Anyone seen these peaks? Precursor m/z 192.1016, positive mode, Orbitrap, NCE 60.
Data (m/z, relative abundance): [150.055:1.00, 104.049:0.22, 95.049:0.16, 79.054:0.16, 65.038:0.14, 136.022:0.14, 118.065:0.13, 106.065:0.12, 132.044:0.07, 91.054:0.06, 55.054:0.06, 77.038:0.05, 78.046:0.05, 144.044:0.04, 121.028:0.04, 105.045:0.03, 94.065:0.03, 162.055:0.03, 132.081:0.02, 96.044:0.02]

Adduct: [M+H]+
Formula: C11H13NO2
Smiles: c1(C(=O)O)cccc(N2CCCC2)c1
